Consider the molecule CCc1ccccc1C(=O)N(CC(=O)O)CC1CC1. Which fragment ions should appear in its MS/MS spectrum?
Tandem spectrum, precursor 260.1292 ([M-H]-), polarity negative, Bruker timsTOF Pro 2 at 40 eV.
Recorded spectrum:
[98.0609, 45] <C5H8NO-> | [105.0712, 11] <C8H9-> | [129.0707, 10] | [130.0428, 10] <C9H6O-> | [131.0375, 30] <C8H5NO-> | [157.0546, 9] <C10H7NO-> | [159.0692, 100] <C10H9NO-> | [160.0774, 15] <C10H10NO-> | [162.0932, 62] <C10H12NO-> | [170.0979, 33] <C12H12N-> | [186.0914, 17] <C12H12NO-> | [214.1236, 29] <C14H16NO->
CCS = 165.3
